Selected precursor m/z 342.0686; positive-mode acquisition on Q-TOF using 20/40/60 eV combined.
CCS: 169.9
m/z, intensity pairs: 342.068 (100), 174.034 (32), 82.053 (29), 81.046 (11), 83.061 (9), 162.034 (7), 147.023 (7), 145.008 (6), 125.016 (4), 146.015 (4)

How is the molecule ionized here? [M+H]+. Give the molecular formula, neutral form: C14H16ClN3O3S. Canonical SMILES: Cn1cnc(S(=O)(=O)N2CCC(O)C2c2ccc(Cl)cc2)c1.
